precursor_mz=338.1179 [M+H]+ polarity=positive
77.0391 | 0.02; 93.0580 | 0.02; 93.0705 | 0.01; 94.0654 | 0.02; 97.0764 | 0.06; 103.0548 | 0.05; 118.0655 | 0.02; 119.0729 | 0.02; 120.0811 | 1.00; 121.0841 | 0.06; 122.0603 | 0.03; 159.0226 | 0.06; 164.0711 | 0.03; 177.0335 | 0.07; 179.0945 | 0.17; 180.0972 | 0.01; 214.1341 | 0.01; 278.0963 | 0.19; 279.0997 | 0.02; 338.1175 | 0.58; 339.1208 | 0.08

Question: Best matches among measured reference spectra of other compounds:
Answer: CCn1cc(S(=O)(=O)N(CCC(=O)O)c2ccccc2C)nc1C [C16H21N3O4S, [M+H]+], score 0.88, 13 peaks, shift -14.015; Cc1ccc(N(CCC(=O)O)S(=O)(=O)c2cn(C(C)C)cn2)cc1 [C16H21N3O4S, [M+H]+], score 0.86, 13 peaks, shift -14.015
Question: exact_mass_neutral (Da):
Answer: 337.1096
Question: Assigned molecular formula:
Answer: C15H19N3O4S
Question: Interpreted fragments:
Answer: 278.0963 C13H16N3O2S+; 179.0945 C10H13NO2+; 120.0811 C8H10N+
Question: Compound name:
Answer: 3-[4-(1,2-dimethyl-1H-imidazole-4-sulfonamido)phenyl]butanoic acid
Question: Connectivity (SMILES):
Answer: O=C(O)CC(C)c1ccc(NS(=O)(=O)c2cn(C)c(C)n2)cc1
Question: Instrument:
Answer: Bruker timsTOF Pro 2
Question: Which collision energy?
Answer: stepped 20/40/60 eV
